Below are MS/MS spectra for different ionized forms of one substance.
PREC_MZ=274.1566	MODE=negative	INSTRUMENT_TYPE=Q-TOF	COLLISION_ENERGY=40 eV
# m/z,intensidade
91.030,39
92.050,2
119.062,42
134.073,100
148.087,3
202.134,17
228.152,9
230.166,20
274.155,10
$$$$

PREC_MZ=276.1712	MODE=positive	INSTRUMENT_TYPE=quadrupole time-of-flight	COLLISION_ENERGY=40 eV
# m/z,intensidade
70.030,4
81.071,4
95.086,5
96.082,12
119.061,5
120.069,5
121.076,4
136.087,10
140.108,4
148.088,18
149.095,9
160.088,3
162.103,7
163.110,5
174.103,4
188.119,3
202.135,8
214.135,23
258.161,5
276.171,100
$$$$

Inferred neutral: 275.1639 from 274.1566 as [M-H]-, 275.1639 from 276.1712 as [M+H]+
FORMULA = C15H21N3O2
FRAGMENTS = from the [M-H]- precursor, 230.166 C14H20N3-; 202.134 C12H16N3-; 134.073 C7H8N3-; 119.062 C7H7N2-; 91.030 C5H3N2-
SMILES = O=C(O)CCC1CCCN(c2ccnc(C3CC3)n2)C1
